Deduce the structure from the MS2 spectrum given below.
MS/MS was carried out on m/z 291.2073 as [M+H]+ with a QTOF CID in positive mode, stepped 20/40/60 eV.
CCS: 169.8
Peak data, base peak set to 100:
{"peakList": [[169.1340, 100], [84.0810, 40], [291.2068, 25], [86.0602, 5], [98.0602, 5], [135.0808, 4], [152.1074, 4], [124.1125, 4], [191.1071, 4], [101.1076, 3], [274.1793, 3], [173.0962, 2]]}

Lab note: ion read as [M+H]+, so M = 291.2073 - 1.0073 = 290.2000 Da.
8 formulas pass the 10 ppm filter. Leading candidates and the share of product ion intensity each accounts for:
C14H27FN2O3 -1.9 ppm, 90%
C17H26N2O2 +2.1 ppm, 99%
C10H23FN8O +7.4 ppm, 95%
Consensus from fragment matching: C17H26N2O2 (+2.1 ppm error, RDBE 6).
Candidate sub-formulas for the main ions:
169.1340 C9H17N2O+, loss of C8H10O
135.0808 C9H11O+, loss of C8H16N2O
98.0602 C5H8NO+, loss of C12H19NO
86.0602 C4H8NO+, loss of C13H19NO
84.0810 C5H10N+, loss of C12H17NO2; tetrahydropyridinium (piperidine type)
Pieces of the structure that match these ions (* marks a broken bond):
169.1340 *CCCC(=O)N1CCCC(N)C1
135.0808 *COc1ccc(C)c(C)c1
Conclusion: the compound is Cc1ccc(OCCCC(=O)N2CCCC(N)C2)cc1C, formula C17H26N2O2.
